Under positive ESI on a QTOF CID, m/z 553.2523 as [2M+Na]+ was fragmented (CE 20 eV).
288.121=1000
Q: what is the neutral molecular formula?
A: C14H19NO4
Q: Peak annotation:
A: 288.121 C14H19NNaO4+
